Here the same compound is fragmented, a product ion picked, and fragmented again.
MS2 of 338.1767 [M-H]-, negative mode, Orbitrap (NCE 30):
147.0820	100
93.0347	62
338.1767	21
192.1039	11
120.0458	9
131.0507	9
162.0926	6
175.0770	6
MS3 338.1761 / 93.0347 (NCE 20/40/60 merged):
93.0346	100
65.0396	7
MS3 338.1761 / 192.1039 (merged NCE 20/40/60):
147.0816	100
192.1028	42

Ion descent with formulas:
C21H24NO3-, minus C15H19NO2 gives C6H5O-
C21H24NO3-, minus C10H10O gives C11H14NO2-
What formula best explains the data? C21H25NO3. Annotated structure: CC(O)(CCc1ccccc1)C(=O)NC1CCCOc2ccccc21.
